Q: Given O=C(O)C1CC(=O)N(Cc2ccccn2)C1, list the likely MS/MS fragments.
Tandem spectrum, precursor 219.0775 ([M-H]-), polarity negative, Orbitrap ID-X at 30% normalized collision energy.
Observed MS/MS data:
133.040 : 999
219.077 : 410
175.087 : 345
189.066 : 78
103.030 : 66
